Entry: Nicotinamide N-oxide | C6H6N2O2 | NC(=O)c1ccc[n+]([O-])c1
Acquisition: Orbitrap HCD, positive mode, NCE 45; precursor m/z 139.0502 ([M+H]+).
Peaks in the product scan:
79.0415 79 C5H5N+
95.0364 27 C5H5NO+
96.0442 34 C5H6NO+
106.0286 100 C6H4NO+
139.0502 28 C6H7N2O2+
